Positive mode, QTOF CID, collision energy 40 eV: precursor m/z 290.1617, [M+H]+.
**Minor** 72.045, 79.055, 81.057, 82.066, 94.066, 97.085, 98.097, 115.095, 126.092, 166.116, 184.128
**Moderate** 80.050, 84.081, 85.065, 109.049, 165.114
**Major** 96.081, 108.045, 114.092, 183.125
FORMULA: C14H19N5O2
SMILES: Cc1cc[nH]c1C(=O)N1CCCC(O)(Cn2ccnn2)C1
